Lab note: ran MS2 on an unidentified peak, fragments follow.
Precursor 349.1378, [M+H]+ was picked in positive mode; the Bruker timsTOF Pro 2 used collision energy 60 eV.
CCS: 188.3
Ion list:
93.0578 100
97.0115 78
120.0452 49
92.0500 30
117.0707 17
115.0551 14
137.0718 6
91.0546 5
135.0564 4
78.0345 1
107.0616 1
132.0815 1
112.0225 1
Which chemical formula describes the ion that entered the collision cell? C21H21N2OS+
Exercise: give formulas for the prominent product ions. 137.0718 C7H9N2O+, 120.0452 C7H6NO+, 117.0707 C9H9+, 115.0551 C9H7+, 97.0115 C5H5S+, 93.0578 C6H7N+, 92.0500 C6H6N+, 91.0546 C7H7+
The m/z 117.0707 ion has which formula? C9H9+
Diagnostic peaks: 91.0546 = benzyl/tropylium
Which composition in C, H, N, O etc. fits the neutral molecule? C21H20N2OS
Report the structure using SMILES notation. O=C(Cc1cccnc1)N(Cc1cccs1)C1Cc2ccccc2C1
What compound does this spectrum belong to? N-(2,3-dihydro-1H-inden-2-yl)-2-(pyridin-3-yl)-N-[(thiophen-2-yl)methyl]acetamide
